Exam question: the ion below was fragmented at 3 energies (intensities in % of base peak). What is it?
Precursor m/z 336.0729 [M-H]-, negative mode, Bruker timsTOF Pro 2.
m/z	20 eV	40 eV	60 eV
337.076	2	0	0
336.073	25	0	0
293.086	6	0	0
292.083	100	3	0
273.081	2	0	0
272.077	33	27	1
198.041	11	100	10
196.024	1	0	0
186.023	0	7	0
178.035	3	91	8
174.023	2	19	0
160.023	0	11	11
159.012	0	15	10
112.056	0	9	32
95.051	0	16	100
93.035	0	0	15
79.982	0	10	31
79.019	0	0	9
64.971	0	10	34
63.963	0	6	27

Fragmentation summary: 292.083 C12H16F2NO3S-, 272.077 C12H15FNO3S-, 198.041 C6H10F2NO2S-, 178.035 C6H9FNO2S-, 174.023 C6H8NO3S-, 159.012 C6H7O3S-, 112.056 C6H7FN-, 93.035 C6H5O-. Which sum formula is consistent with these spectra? C13H17F2NO5S. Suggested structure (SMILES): Cc1oc(C)c(S(=O)(=O)NCC2CCCC2(F)F)c1C(=O)O. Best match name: 4-{[(2,2-difluorocyclopentyl)methyl]sulfamoyl}-2,5-dimethylfuran-3-carboxylic acid.
